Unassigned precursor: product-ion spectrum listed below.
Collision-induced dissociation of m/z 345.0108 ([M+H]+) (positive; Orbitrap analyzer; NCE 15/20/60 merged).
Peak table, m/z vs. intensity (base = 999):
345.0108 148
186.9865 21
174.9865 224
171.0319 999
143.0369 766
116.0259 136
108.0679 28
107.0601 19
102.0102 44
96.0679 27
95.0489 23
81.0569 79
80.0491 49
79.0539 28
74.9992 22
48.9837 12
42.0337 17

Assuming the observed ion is [M+H]+, M is 345.0108 - 1.0073 = 344.0035 Da.
Allowing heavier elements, C12H14BrClN4O fits at -1.2 ppm (RDBE 7).
Explained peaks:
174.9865 C5H8BrN2+, loss of C7H7ClN2O
171.0319 C7H8ClN2O+, loss of C5H7BrN2
143.0369 C6H8ClN2+, loss of C6H7BrN2O
80.0491 C5H6N+, loss of C7H9BrClN3O
The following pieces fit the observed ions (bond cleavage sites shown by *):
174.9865 *n1nc(C)c(Br)c1C
171.0319 *C(=O)Cn1nc(C)c(Cl)c1C
143.0369 *Cn1nc(C)c(Cl)c1C
Identified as 4-bromo-1-[(4-chloro-3,5-dimethyl-1H-pyrazol-1-yl)acetyl]-3,5-dimethyl-1H-pyrazole (C12H14BrClN4O); SMILES: Cc1nn(CC(=O)n2nc(C)c(Br)c2C)c(C)c1Cl
